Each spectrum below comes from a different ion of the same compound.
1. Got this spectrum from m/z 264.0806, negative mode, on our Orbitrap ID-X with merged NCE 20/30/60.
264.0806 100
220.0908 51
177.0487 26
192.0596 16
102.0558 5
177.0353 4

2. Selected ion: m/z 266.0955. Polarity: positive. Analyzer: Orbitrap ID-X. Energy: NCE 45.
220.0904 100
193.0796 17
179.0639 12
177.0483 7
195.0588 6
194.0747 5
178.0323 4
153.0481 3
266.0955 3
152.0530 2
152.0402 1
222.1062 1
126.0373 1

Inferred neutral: 265.0879 from 264.0806 as [M-H]-, 265.0882 from 266.0955 as [M+H]+
Question: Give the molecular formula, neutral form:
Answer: C12H15N3O2S
Question: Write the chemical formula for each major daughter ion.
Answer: from the [M-H]- precursor, 220.0908 C11H14N3S-; 192.0596 C9H10N3S-; 177.0487 C9H9N2S-; 177.0353 C8H7N3S-
Question: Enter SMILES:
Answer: c1(C)c(C)sc2nc(C)nc(NC(C)C(=O)O)c12
